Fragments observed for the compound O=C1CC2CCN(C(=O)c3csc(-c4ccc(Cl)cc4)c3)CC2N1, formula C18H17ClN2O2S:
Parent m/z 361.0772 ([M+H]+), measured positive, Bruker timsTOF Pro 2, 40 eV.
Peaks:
strong (>30%): 220.983
medium (5-30%): 149.016 192.988
weak (<5%): 158.019
